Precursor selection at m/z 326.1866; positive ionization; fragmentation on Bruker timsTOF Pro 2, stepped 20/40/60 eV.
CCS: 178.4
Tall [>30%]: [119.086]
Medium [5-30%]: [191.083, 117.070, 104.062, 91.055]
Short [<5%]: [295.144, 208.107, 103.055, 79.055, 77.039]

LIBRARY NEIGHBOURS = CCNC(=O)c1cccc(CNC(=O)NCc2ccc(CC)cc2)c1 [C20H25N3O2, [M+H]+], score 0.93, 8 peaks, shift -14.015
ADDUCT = [M+H]+
NEUTRAL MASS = 325.1790
CANDIDATE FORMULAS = C19H23N3O2 (+0.9 ppm), C12H23N9S (-1.2 ppm), C12H20FN9O (+5.7 ppm); 28 CHNOPSFCl formulas within 10 ppm
FORMULA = C19H23N3O2
FRAGMENTS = 191.083 C10H11N2O2+; 119.086 C9H11+; 117.070 C9H9+; 104.062 C8H8+; 91.055 C7H7+
GROUPS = amide; urea; benzene ring
SMILES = CNC(=O)c1cccc(CNC(=O)NCc2ccc(CC)cc2)c1
